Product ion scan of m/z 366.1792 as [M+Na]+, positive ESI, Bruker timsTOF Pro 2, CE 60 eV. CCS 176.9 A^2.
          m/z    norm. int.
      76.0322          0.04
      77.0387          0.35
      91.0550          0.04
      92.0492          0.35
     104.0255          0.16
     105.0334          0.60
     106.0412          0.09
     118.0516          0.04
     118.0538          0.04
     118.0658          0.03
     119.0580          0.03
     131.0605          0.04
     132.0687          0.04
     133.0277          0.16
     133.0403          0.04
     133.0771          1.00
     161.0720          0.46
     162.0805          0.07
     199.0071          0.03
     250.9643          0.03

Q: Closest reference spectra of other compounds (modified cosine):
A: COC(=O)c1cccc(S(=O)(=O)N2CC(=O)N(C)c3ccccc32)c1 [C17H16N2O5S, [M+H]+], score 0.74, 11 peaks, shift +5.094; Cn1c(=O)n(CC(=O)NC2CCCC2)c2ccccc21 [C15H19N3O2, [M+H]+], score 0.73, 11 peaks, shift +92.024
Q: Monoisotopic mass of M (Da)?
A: 343.1896
Q: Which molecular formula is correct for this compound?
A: C19H25N3O3
Q: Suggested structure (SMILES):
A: Cc1ccc2c(c1)C(NC(=O)N1CCC(N3CCCC3=O)CC1)CO2
